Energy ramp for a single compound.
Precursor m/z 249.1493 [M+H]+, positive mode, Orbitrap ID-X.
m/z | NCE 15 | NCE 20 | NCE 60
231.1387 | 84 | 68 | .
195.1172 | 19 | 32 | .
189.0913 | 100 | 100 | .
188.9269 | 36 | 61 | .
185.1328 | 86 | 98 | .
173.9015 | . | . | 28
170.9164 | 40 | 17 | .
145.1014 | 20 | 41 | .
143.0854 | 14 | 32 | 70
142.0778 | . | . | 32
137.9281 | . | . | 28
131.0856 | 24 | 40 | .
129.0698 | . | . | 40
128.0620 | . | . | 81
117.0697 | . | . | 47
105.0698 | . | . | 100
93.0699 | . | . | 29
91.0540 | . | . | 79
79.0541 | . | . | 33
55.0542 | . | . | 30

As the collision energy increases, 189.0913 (C12H13O2+) gives way to 105.0698 (C8H9+) as the dominant ion.
Fragments	231.1387 C15H19O2+; 195.1172 C15H15+; 189.0913 C12H13O2+; 185.1328 C14H17+; 145.1014 C11H13+; 143.0854 C11H11+; 142.0778 C11H10+; 131.0856 C10H11+
Formula	C15H20O3
Class	Lipids and lipid-like molecules > Prenol lipids > Terpene lactones
Smiles	C12(C)CCC3C(C)CCC4C(=C)C(=O)OC43C1O2
Name	Arteannuin B
